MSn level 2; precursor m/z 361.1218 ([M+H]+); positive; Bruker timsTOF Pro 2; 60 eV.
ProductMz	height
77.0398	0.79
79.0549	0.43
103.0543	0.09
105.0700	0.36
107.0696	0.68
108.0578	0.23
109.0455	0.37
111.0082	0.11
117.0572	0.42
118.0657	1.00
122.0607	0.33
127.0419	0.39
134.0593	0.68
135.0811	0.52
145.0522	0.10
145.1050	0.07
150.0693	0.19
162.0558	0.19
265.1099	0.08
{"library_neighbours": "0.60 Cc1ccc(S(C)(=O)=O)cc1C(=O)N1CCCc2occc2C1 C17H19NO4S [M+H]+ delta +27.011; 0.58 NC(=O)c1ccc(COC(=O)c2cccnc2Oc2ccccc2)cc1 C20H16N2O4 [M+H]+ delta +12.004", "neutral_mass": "360.1144", "candidate_formulas": "C18H20N2O4S (+0.4 ppm), C11H15ClF2N10 (+2.1 ppm), C9H25N6O3PS2 (-6.1 ppm), C16H23ClFN2O2P (-6.8 ppm), C11H20F3N4O4P (-8.1 ppm); 105 CHNOPSFCl formulas within 10 ppm", "formula": "C18H20N2O4S", "diagnostic_ions": "77.0398 = phenyl", "smiles": "COc1ccc(CCNS(=O)(=O)c2ccc3c(c2)CCC(=O)N3)cc1"}
